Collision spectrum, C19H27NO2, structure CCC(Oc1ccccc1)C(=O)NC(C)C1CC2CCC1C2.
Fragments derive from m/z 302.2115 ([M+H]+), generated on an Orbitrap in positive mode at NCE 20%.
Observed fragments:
67.0541:8 81.0697:37 86.0599:3 123.1167:61 135.0803:100 180.1020:56 208.1698:5 302.2117:74
